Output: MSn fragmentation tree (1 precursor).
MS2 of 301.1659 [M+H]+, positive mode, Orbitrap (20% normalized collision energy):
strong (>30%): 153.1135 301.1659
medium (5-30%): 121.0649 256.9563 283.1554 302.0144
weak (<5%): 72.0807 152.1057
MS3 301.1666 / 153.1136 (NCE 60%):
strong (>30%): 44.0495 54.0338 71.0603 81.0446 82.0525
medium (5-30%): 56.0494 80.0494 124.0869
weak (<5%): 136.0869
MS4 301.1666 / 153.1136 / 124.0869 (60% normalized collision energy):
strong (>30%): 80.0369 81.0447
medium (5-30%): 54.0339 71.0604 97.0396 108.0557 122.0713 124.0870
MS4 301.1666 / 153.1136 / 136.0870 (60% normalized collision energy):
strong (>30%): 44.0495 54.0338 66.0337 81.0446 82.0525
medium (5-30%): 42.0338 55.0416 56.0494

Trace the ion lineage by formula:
C16H21N4O2+, minus C9H8O2 gives C7H13N4+, minus CH3N gives C6H10N3+
C16H21N4O2+, minus C9H8O2 gives C7H13N4+, minus H3N gives C7H10N3+
{"formula": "C16H20N4O2", "smiles": "COc1ccc(CC(=O)NCc2ccnc(N(C)C)n2)cc1"}
